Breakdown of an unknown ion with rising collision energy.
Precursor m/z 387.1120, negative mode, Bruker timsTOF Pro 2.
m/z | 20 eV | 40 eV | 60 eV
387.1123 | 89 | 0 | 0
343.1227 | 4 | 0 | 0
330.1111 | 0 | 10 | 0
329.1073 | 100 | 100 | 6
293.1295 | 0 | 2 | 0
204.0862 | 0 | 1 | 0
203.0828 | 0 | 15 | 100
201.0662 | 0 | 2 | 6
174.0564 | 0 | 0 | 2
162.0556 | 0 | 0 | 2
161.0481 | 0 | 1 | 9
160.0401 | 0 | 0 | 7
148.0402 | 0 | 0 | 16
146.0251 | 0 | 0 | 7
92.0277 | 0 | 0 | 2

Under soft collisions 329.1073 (C18H18ClN2O2-) leads; under hard collisions 203.0828 (C11H11N2O2-) leads.
- What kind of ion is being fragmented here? [M-H]-
- MS2 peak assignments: 329.1073 C18H18ClN2O2-, 203.0828 C11H11N2O2-, 148.0402 C8H6NO2-
- From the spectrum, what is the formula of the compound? C20H21ClN2O4
- Annotated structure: O=C(O)COc1cccc(C(=O)N2CCN(Cc3ccccc3Cl)CC2)c1
- Molecule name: 2-(3-{4-[(2-chlorophenyl)methyl]piperazine-1-carbonyl}phenoxy)acetic acid
